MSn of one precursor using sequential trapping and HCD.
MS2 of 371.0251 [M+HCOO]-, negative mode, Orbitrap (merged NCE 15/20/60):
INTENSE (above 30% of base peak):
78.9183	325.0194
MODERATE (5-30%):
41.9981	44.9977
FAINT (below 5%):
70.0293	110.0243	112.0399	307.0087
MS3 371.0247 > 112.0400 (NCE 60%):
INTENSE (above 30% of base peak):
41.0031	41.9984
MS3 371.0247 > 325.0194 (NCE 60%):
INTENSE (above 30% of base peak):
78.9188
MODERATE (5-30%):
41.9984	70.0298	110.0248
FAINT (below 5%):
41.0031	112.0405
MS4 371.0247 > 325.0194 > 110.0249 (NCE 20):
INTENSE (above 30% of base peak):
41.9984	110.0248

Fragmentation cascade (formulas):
C14H16BrN2O5- -(C9H10BrNO3)-> C5H6NO2-
C14H16BrN2O5- -(CH2O2)-> C13H14BrN2O3- -(C8H10BrNO)-> C5H4NO2-
Neutral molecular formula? C13H15BrN2O3. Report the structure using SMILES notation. COc1cc(Br)cc(CNC(=O)C2CC2C(N)=O)c1.
